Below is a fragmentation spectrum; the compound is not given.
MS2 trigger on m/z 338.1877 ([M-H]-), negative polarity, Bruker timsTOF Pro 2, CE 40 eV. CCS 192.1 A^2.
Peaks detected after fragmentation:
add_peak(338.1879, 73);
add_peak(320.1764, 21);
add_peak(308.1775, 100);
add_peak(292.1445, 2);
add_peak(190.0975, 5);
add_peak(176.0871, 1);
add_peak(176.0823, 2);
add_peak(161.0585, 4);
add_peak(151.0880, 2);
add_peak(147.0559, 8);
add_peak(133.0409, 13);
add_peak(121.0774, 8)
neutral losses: H2O (water) to 320.1764; CH2O (formaldehyde) to 308.1775
formula: C20H25N3O2
smiles: Cc1cccc(C2CCN(C(=O)c3c[nH]nc3C3CCOCC3)C2)c1
